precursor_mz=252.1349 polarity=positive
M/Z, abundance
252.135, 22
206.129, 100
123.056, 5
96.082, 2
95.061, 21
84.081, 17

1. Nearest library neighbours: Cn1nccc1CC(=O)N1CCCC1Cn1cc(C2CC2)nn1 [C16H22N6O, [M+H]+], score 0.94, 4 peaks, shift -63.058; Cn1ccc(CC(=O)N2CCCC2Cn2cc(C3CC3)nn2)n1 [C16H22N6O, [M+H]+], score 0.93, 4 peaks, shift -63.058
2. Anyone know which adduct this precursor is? [M+H]+
3. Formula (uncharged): C12H17N3O3
4. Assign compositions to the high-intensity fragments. 206.129 C11H16N3O+; 123.056 C6H7N2O+; 95.061 C5H7N2+; 84.081 C5H10N+
5. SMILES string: C1CN(C(=O)Cn2nccc2C)C(C)(C(=O)O)C1
6. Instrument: Bruker timsTOF Pro 2
7. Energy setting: 20 eV
8. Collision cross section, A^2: 154.1
